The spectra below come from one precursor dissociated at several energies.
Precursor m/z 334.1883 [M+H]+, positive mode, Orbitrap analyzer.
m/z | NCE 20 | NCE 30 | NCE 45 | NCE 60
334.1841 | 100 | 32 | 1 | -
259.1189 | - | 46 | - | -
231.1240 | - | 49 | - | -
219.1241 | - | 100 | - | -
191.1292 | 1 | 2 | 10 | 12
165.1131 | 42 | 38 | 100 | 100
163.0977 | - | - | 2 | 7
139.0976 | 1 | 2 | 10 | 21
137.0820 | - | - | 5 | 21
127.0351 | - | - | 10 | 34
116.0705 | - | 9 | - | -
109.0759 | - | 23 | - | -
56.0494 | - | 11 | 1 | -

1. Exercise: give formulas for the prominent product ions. 259.1189 C13H15N4O2+; 231.1240 C12H15N4O+; 219.1241 C11H15N4O+; 191.1292 C10H15N4+; 109.0759 C6H9N2+; 56.0494 C3H6N+
2. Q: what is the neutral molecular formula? C16H23N5O3
3. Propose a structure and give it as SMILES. N(CCOC)C(=O)Cn1c(-n2nc(C)cc2C)nc(CC)cc1=O
